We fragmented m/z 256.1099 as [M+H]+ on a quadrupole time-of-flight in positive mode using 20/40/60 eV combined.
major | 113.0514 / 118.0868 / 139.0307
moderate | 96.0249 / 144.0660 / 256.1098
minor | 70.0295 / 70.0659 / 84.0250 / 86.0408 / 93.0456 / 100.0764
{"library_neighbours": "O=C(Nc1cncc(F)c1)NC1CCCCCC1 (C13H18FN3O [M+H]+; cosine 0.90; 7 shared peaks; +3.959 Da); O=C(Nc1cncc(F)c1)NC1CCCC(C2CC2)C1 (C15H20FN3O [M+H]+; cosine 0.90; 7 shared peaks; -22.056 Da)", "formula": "C11H14FN3O3", "precursor_ion": "C11H15FN3O3+", "fragments": "144.0660 C6H10NO3+; 139.0307 C6H4FN2O+; 118.0868 C5H12NO2+; 113.0514 C5H6FN2+; 100.0764 C5H10NO+; 96.0249 C5H3FN+", "smiles": "C1(CO)COCCN1C(=O)Nc1ccncc1F"}
